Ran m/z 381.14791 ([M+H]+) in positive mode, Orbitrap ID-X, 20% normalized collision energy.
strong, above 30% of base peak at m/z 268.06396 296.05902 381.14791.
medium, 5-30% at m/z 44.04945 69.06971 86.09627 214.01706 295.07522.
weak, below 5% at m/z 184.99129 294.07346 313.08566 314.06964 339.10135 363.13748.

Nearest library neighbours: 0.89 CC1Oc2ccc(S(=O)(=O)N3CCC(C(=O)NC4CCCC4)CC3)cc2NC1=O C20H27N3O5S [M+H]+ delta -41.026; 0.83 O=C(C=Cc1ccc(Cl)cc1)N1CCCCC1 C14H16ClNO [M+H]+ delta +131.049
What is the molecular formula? C18H24N2O5S
Write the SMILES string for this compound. C=CCC(C)NC(=O)C1CCN(S(=O)(=O)c2ccc(C(=O)O)cc2)CC1
